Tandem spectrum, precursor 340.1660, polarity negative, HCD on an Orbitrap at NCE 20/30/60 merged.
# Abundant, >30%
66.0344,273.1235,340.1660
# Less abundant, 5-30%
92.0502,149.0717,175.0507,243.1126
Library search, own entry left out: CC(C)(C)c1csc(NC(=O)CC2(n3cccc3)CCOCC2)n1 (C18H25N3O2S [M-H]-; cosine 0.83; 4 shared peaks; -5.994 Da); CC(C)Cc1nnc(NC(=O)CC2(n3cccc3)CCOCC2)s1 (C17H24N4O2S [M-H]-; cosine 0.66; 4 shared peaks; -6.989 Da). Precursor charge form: [M-H]-. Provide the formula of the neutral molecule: C19H23N3O3. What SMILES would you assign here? CNC(=O)c1cccc(NC(=O)CC2(n3cccc3)CCOCC2)c1. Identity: N-methyl-3-({[4-(1H-pyrrol-1-yl)tetrahydro-2H-pyran-4-yl]acetyl}amino)benzamide.
